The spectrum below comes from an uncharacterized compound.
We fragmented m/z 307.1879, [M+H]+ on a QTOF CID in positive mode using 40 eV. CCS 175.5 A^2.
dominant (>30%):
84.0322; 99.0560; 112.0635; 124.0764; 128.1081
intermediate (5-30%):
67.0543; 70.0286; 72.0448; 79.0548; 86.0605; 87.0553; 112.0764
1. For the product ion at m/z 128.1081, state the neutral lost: C7H9N5O
2. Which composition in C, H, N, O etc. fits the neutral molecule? C14H22N6O2
3. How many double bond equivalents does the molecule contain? 7
4. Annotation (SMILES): C1CC1Cn1nnnc1CNC(=O)N1CCOCC1C1CC1
